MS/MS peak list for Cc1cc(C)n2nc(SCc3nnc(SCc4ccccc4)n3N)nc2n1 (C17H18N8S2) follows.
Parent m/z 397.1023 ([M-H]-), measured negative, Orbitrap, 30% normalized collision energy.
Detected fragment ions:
minor (0-5%) | 114.9548 275.0818 [C10H11N8S-]
intermediate (5-30%) | 57.9751 144.9765 [C3H3N3S2-] 147.0670 [C7H7N4-] 178.0310 [C7H6N4S-] 193.0417 202.0831 227.0791 269.0863 290.0282 [C10H8N7S2-] 306.0462 [C10H10N8S2-] 397.1010 [C17H17N8S2-]
dominant (30-100%) | 143.9687 [C3H2N3S2-] 179.0387 [C7H7N4S-] 236.0310 [C10H10N3S2-]
